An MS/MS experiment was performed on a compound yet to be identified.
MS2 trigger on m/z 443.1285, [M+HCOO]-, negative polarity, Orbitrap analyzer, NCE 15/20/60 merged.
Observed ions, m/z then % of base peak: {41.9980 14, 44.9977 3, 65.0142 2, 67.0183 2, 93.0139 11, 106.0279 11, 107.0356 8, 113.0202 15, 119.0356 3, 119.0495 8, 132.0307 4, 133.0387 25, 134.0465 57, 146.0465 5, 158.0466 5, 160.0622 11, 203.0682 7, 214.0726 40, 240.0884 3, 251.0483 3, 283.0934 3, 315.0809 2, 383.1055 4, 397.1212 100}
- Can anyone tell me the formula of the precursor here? C20H17F2N6O4-
- Fragmentation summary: 397.1212 C19H15F2N6O2-, 214.0726 C10H8N5O-, 113.0202 C6H3F2-, 93.0139 C6H2F-, 41.9980 CNO-
- Which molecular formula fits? C19H16F2N6O2
- Anyone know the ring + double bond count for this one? 14
- Annotation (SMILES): O=C(NCCn1ncc2c(NCc3ccco3)ncnc21)c1ccc(F)cc1F
